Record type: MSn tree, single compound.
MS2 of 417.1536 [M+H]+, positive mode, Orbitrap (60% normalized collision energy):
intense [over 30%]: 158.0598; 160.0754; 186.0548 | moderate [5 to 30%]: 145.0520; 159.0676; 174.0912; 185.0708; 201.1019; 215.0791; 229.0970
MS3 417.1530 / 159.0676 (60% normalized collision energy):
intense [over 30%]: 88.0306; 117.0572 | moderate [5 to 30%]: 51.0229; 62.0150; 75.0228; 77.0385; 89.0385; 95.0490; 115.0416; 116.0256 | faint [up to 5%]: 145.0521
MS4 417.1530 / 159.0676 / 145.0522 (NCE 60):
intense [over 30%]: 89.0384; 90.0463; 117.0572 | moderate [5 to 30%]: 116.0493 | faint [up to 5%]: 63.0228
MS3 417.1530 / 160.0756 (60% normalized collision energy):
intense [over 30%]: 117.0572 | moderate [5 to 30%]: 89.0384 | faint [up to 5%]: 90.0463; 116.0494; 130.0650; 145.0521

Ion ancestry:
C21H20F3N4O2+, minus C11H10F3N3O gives C10H10NO+
Which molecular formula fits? C21H19F3N4O2. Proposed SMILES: COc1ccc2nccc(C(=O)N3CCN(c4ccc(C(F)(F)F)cn4)CC3)c2c1.
